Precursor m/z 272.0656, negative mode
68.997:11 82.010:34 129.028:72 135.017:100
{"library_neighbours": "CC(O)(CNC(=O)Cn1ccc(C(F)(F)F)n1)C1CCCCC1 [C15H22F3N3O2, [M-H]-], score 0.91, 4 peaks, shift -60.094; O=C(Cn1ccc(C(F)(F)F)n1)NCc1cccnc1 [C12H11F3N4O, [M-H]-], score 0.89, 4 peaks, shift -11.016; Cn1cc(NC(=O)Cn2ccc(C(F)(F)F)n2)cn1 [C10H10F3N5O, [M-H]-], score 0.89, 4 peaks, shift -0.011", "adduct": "[M-H]-", "neutral_mass": "273.0725", "candidate_formulas": "C6H16FN5O2S2 (-0.3 ppm), C7H16ClN3O6 (+0.4 ppm), C11H10F3N3O2 (+1.3 ppm), C10H21Cl2NOS (+2.9 ppm), C6H13F2N5O3S (+7.9 ppm); 29 CHNOPSFCl formulas within 10 ppm", "formula": "C11H10F3N3O2", "fragments": "135.017 C4H2F3N2-; 68.997 CF3-", "smiles": "O=C(Cn1ccc(C(F)(F)F)n1)NCc1ccco1", "instrument": "Bruker timsTOF Pro 2", "collision_energy": "60 eV", "ccs": "168.2"}
